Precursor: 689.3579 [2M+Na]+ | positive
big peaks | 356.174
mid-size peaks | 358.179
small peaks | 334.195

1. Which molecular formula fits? C21H23N3O
2. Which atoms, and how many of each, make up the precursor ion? C42H46N6NaO2+
3. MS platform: Bruker timsTOF Pro 2
4. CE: 40 eV
5. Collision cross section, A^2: 263.7
